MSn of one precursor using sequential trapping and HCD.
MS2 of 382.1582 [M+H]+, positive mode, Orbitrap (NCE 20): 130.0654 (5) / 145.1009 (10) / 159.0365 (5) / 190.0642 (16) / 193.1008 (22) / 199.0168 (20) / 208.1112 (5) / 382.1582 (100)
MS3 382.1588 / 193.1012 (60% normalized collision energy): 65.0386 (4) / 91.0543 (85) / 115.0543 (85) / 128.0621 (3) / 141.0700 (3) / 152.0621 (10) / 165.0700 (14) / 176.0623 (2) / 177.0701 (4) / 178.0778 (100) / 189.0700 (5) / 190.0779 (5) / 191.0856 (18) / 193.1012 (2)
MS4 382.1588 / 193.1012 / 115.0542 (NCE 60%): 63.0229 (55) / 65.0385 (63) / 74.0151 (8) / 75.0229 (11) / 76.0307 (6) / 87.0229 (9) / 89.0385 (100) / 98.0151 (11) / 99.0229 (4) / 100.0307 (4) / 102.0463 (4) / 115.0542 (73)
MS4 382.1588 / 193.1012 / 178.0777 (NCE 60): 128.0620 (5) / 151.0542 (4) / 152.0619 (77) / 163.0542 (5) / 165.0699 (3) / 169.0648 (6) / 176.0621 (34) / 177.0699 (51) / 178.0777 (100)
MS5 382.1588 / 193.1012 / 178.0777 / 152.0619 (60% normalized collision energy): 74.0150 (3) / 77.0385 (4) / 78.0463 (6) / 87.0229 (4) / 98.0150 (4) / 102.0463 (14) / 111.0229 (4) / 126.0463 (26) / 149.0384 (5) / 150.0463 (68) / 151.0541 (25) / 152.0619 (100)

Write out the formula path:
C21H24N3O2S+, minus C6H11N3O2S gives C15H13+, minus C6H6 gives C9H7+
C21H24N3O2S+, minus C6H11N3O2S gives C15H13+, minus CH3 gives C14H10+, minus C2H2 gives C12H8+
{"formula": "C21H23N3O2S", "smiles": "CC(C)n1cnc(S(=O)(=O)N2Cc3ccccc3C(c3ccccc3)C2)c1"}
